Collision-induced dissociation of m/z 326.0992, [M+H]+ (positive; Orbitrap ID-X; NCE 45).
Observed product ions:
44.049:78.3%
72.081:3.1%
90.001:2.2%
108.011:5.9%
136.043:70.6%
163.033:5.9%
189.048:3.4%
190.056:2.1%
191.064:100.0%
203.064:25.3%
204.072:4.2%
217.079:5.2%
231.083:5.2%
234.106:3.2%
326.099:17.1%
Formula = C14H19N3O2S2
Groups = sulfonamide, thiophene, pyrazole
Smiles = CCS(=O)(=O)NCCn1nc(-c2ccsc2)cc1C1CC1
